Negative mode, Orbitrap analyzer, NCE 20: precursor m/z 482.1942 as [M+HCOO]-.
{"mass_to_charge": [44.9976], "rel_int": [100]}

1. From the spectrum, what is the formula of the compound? C22H24FN7O2
2. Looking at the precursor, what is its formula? C23H25FN7O4-
3. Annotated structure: CN1CC(C(=O)N2CCCN(c3ccc4nnc(-c5cccc(F)c5)n4n3)CC2)CC1=O
